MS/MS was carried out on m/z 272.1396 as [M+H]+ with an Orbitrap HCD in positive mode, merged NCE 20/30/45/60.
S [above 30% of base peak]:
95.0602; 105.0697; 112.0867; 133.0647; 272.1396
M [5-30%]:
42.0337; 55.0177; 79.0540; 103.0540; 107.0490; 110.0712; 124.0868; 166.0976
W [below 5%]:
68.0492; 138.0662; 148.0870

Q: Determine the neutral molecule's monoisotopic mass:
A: 271.1321
Q: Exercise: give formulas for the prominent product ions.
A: 133.0647 C9H9O+; 112.0867 C5H10N3+; 110.0712 C5H8N3+; 105.0697 C8H9+; 95.0602 C5H7N2+
Q: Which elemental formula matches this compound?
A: C15H17N3O2
Q: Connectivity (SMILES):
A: Cc1n[nH]c(C)c1NC(=O)C1COc2ccccc2C1
